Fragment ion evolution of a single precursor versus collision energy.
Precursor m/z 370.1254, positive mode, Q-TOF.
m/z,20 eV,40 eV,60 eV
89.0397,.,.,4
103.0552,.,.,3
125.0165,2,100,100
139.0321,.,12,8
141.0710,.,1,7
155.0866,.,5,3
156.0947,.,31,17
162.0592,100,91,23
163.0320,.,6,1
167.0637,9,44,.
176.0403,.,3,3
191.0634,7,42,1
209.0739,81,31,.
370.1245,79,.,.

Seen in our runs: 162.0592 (C6H12NO2S+) tops the low-energy scan, 125.0165 (C7H6Cl+) tops the high-energy scan.
Question: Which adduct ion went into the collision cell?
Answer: [M+H]+
Question: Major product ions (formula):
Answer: 209.0739 C12H14ClO+, 191.0634 C12H12Cl+, 167.0637 C10H12Cl+, 162.0592 C6H12NO2S+, 156.0947 C12H12+, 125.0165 C7H6Cl+
Question: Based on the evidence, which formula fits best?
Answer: C18H24ClNO3S
Question: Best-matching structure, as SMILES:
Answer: C1C2C(CCS2(=O)=O)CN1C(=O)CC(C)(C)Cc1ccc(Cl)cc1
